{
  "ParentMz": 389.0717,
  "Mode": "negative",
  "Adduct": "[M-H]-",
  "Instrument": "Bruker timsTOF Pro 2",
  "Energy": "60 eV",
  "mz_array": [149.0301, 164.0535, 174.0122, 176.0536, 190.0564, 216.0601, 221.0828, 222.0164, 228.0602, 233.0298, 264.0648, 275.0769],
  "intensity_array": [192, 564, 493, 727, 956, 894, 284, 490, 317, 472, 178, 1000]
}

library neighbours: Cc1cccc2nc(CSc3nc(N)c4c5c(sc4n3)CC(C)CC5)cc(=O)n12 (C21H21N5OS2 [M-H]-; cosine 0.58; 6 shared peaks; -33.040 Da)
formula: C15H17F3N4OS2
groups: amide, thioether, thiophene, pyrimidine, trifluoromethyl
smiles: C1CC(C)Cc2sc3nc(SCC(=O)NCC(F)(F)F)nc(N)c3c21
